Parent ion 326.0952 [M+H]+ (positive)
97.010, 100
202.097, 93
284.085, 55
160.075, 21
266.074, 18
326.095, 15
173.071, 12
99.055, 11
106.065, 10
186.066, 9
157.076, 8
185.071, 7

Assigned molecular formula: C17H15N3O2S
State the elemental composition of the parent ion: C17H16N3O2S+
Interpreted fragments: 284.085 C15H14N3OS+, 202.097 C11H12N3O+, 97.010 C5H5S+
What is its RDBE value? 12
Enter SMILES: O=C1CC(c2noc(Cc3cccs3)n2)CN1c1ccccc1
Which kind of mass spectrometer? Orbitrap ID-X
CE: NCE 30
